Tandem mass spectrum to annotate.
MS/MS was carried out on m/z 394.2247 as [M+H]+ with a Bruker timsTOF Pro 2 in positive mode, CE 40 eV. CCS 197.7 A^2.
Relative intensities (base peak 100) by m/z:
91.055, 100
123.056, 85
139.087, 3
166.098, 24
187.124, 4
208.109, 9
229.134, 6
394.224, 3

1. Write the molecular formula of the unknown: C22H27N5O2
2. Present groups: amide; benzene ring; morpholine; pyrazole
3. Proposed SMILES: n1c(C)c(C2COCCN2C(=O)c2cn(C)nc2C)c(C)n1Cc1ccccc1
4. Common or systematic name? 3-(1-benzyl-3,5-dimethyl-1H-pyrazol-4-yl)-4-(1,3-dimethyl-1H-pyrazole-4-carbonyl)morpholine
